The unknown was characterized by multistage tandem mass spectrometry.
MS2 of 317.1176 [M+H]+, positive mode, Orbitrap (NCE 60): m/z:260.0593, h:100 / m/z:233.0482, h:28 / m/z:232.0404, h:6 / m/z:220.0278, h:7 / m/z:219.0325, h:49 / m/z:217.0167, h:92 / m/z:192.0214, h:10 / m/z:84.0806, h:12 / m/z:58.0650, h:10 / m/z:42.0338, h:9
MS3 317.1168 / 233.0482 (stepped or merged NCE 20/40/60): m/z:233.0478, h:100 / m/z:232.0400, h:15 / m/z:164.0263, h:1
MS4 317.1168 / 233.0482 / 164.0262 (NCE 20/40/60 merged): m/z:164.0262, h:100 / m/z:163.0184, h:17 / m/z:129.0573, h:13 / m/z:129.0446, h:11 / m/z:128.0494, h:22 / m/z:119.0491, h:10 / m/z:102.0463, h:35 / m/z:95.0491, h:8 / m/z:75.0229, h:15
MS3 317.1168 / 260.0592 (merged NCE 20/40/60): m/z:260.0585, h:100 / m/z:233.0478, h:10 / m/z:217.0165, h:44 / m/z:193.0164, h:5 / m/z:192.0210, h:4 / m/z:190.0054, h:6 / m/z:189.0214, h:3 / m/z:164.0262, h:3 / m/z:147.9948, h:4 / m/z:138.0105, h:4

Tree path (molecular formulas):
C16H18ClN4O+, minus C3H7N gives C13H11ClN3O+
{"formula": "C16H17ClN4O", "smiles": "Cc1nc(N2CCN(C)CC2)c2oc3ccc(Cl)cc3c2n1", "name": "H4 Receptor antagonist 1"}
